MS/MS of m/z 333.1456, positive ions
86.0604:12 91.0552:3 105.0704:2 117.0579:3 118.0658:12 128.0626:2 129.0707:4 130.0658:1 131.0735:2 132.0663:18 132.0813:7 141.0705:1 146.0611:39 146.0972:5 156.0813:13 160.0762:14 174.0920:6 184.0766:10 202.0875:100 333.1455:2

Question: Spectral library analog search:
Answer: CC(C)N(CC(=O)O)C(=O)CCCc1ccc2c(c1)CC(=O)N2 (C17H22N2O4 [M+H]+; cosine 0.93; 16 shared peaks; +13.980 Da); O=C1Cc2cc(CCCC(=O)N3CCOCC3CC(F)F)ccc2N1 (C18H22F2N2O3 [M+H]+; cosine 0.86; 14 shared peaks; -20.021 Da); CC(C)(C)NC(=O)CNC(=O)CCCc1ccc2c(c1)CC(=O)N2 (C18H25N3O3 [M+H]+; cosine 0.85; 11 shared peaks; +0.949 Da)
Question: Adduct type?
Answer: [M+H]+
Question: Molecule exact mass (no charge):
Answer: 332.1372
Question: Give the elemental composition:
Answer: C17H20N2O5
Question: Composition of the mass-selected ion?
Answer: C17H21N2O5+
Question: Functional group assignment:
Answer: carboxylic acid, amide, lactam, benzene ring, morpholine
Question: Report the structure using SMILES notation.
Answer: O=C1Cc2cc(CCCC(=O)N3CCOCC3C(=O)O)ccc2N1
Question: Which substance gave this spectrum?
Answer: 4-[4-(2-oxo-2,3-dihydro-1H-indol-5-yl)butanoyl]morpholine-3-carboxylic acid
Question: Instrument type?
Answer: Bruker timsTOF Pro 2
Question: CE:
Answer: stepped 20/40/60 eV
Question: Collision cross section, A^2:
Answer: 177.3
